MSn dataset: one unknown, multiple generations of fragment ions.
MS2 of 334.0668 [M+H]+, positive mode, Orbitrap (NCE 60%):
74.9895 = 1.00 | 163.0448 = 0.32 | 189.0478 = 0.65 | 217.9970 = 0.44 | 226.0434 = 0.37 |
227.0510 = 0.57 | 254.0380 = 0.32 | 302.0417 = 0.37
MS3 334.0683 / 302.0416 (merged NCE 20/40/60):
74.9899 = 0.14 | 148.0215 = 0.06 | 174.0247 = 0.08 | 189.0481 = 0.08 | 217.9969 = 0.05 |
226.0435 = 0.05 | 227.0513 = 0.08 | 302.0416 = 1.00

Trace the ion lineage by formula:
C15H16N3O2S2+, minus CH4O gives C14H12N3OS2+
Formula: C15H15N3O2S2
Smiles: COC(=O)c1c(SC)nn(-c2nc3c(C)cccc3s2)c1C
